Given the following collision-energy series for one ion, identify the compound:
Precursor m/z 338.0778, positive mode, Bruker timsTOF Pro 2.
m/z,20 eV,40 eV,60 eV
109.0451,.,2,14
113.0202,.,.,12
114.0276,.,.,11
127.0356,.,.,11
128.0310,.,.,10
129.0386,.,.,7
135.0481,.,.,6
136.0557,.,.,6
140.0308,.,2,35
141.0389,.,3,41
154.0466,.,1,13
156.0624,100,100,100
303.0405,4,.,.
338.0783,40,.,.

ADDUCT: [M+H]+
FRAGMENTS: 156.0624 C8H8F2N+; 154.0466 C8H6F2N+; 140.0308 C7H4F2N+; 127.0356 C7H5F2+; 114.0276 C6H4F2+; 113.0202 C6H3F2+; 109.0451 C7H6F+
FORMULA: C15H13F2N3O2S
SMILES: CN(CC1=Nc2ccccc2S(=O)(=O)N1)c1ccc(F)c(F)c1
